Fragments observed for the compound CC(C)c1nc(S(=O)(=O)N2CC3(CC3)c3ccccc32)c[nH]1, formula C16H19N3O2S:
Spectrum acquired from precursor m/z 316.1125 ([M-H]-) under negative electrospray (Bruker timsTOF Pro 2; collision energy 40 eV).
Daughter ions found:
mass/charge I(rel)
108.0684    999
124.0639    637
109.0400    183
172.0314    117
65.0136     31
CCS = 170.3
